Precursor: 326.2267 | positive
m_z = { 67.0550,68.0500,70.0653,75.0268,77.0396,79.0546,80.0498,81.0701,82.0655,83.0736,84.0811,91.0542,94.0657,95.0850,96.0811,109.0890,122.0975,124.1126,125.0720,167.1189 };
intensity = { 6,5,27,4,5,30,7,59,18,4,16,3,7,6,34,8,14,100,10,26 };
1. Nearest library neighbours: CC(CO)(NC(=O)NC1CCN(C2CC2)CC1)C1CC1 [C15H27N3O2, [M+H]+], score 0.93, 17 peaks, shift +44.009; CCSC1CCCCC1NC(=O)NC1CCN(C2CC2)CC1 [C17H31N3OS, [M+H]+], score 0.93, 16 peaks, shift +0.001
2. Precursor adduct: [M+H]+
3. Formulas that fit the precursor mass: C17H31N3OS (+2.0 ppm), C19H32ClNO (+6.7 ppm), C19H29F2NO (-7.1 ppm); 14 CHNOPSFCl formulas within 10 ppm
4. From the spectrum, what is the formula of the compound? C17H31N3OS
5. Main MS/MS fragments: 167.1189 C9H15N2O+; 124.1126 C8H14N+; 96.0811 C6H10N+; 84.0811 C5H10N+; 82.0655 C5H8N+; 81.0701 C6H9+; 79.0546 C6H7+; 70.0653 C4H8N+
6. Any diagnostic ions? 84.0811 = tetrahydropyridinium (piperidine type)
7. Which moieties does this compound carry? tertiary amine, urea, thioether, piperidine
8. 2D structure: CCSC1CCCC(NC(=O)NC2CCN(C3CC3)CC2)C1
9. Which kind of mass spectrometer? Bruker timsTOF Pro 2
10. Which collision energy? 60 eV
11. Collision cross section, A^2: 184.4
